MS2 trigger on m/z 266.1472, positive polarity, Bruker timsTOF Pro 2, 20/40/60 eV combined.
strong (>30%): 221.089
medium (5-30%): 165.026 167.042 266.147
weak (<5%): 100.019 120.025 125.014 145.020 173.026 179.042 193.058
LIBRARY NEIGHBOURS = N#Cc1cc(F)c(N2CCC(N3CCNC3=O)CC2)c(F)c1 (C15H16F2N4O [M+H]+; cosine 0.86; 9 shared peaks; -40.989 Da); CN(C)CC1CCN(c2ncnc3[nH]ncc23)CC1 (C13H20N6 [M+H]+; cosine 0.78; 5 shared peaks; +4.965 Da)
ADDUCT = [M+H]+
NEUTRAL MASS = 265.1391
CANDIDATE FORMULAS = C9H15N9O (-0.1 ppm), C9H23N5S2 (+1.6 ppm), C14H17F2N3 (+3.3 ppm), C8H19N5O5 (+4.9 ppm), C11H24ClN3S (+7.5 ppm); 10 CHNOPSFCl formulas within 10 ppm
FORMULA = C14H17F2N3
PRECURSOR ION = C14H18F2N3+
FRAGMENTS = 221.089 C12H11F2N2+, 167.042 C8H5F2N2+, 165.026 C8H3F2N2+
SMILES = CN(C)C1CCN(c2c(F)cc(C#N)cc2F)CC1
